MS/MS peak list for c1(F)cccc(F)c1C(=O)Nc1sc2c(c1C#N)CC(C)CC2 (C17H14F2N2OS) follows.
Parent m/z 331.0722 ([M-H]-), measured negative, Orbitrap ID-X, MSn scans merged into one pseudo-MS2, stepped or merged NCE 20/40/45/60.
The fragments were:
intense at m/z 331.0725 [C17H13F2N2OS-], 113.0205 [C6H3F2-], 93.0145 [C6H2F-], 73.0083 [C6H-].
moderate at m/z 72.0005 [C6-].
